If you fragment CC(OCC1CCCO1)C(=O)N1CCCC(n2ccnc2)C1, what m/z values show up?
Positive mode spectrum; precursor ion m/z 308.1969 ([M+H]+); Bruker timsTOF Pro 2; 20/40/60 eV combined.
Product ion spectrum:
308.1975 100 C16H26N3O3+
84.0809 69 C5H10N+
85.0648 33 C5H9O+
240.1601 31 C13H22NO3+
129.0917 14 C7H13O2+
67.0544 6 C5H7+
212.1652 4 C12H22NO2+
156.1023 3 C8H14NO2+
138.0920 3 C8H12NO+
Collision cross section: 167.5
